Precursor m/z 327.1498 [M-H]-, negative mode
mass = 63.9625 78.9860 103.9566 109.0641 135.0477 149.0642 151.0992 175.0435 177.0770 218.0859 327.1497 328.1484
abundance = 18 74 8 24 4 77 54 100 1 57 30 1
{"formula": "C14H24N4O3S", "fragments": "218.0859 C9H16NO3S-; 175.0435 C7H11O3S-; 151.0992 C7H11N4-; 149.0642 C6H13O2S-; 135.0477 C5H11O2S-; 103.9566 C2O3S-; 78.9860 CH3O2S-; 63.9625 O2S-", "rdbe": "5", "name": "1-{3-ethyl-5H,6H,7H,8H-[1,2,4]triazolo[4,3-a]pyrazin-7-yl}-2-(3-methylbutanesulfonyl)ethan-1-one", "smiles": "CCc1nnc2n1CCN(C(=O)CS(=O)(=O)CCC(C)C)C2", "instrument": "Bruker timsTOF Pro 2", "collision_energy": "stepped 20/40/60 eV", "ccs": "180.6"}
